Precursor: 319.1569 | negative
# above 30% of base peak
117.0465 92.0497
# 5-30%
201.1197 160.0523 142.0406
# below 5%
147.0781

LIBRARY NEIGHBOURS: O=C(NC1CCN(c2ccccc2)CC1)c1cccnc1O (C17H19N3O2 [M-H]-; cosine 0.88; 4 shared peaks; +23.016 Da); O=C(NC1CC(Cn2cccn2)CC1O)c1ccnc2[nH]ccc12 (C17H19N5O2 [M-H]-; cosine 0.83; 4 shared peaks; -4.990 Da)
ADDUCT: [M-H]-
FORMULA: C19H20N4O
SMILES: C1CN(c2ccccc2)CC1CNc1nc2ccccc2c(=O)[nH]1
INSTRUMENT: Bruker timsTOF Pro 2
COLLISION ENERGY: 60 eV
CCS: 186.8
